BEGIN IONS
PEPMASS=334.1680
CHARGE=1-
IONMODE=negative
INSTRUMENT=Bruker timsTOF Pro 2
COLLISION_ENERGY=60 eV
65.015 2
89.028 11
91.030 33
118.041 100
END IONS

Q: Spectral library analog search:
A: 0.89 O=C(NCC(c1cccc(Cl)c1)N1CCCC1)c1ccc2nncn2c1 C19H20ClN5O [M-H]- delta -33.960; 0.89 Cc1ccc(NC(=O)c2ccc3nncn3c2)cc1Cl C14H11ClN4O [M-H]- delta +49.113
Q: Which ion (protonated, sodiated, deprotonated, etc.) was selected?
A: [M-H]-
Q: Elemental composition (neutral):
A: C19H21N5O
Q: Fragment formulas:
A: 118.041 C6H4N3-; 89.028 C6H3N-
Q: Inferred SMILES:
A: CC(NC(=O)c1ccc2nncn2c1)c1cccc(N2CCCC2)c1
